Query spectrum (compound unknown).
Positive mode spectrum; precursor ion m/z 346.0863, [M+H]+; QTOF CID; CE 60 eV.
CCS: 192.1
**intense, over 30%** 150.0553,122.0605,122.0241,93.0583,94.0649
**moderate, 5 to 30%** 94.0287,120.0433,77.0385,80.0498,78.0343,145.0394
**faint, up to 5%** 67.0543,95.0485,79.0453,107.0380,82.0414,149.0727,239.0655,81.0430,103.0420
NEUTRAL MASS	345.0783
PRECURSOR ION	C16H16N3O4S+
FRAGMENTS	122.0605 C7H8NO+, 94.0649 C6H8N+, 93.0583 C6H7N+
DIAGNOSTIC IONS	77.0385 = phenyl
FORMULA	C16H15N3O4S
RDBE	11
GROUPS	benzene ring
SMILES	CS(=O)(=O)c1ccc(-c2noc(-c3coc(C4CCC4)n3)n2)cc1
